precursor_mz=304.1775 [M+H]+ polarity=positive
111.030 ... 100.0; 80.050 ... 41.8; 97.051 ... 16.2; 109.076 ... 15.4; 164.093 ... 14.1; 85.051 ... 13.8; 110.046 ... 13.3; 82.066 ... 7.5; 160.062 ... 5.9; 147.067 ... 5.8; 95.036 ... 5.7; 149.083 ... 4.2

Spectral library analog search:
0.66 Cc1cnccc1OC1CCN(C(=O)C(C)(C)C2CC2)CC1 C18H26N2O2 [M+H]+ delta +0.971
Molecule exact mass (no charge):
303.1695
Q: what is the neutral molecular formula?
C15H21N5O2
Give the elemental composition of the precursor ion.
C15H22N5O2+
Interpreted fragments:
111.030 C3H3N4O+; 97.051 C3H5N4+; 80.050 C5H6N+
Precursor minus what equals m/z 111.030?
C12H19NO
Enter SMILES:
N#CC1(C(=O)Nc2ncn(C3CCCCC3)n2)CCOCC1
Instrument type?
Bruker timsTOF Pro 2
Which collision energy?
60 eV
Collision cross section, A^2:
181.2
